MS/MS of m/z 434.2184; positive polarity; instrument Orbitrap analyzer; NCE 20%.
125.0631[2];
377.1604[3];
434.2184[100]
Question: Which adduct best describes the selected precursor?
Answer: [M+H]+
Question: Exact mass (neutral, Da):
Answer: 433.2114
Question: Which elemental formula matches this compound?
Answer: C24H27N5O3
Question: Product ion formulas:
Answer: 377.1604 C21H21N4O3+
Question: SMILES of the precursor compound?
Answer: COc1cc(OC)cc(C(=O)Nc2ccc(-c3ccc(N4CCN(C)CC4)nn3)cc2)c1
